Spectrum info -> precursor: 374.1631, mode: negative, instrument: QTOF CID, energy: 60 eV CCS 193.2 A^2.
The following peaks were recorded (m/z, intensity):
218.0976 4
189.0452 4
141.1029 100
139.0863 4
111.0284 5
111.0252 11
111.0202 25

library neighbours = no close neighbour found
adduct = [M-H]-
formula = C18H22FN5O3
fragments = 141.1029 C7H13N2O-; 139.0863 C7H11N2O-
smiles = CC(NC(=O)N1CCCC(CC(N)=O)C1)c1nc(-c2cccc(F)c2)no1
name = 3-(carbamoylmethyl)-N-{1-[3-(3-fluorophenyl)-1,2,4-oxadiazol-5-yl]ethyl}piperidine-1-carboxamide
